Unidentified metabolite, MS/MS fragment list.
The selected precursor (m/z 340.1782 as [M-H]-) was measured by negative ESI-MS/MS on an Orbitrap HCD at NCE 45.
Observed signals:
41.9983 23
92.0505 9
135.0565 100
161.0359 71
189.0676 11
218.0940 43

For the [M-H]- case the neutral comes to 340.1782 + 1.0073 = 341.1855 Da.
Formula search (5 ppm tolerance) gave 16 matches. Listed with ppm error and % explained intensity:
C18H23N5O2 +0.9 ppm, 100%
C15H24FN5O3 -2.5 ppm, 100%
C16H28N3O3P -4.0 ppm, 100%
Tied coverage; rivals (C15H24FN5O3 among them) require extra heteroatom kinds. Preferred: C18H23N5O2, +0.9 ppm, RDBE 10.
Major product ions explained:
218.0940 C11H12N3O2-, loss of C7H10N2
189.0676 C10H9N2O2-, loss of C8H13N3
161.0359 C8H5N2O2-, loss of C10H17N3
135.0565 C7H7N2O-, loss of C11H15N3O
41.9983 CNO-, loss of C17H22N4O; cyanate
Formula C18H23N5O2 - structure CCn1cnc2c1CCN(C(C)C(=O)Nc1ccc(C(N)=O)cc1)C2.
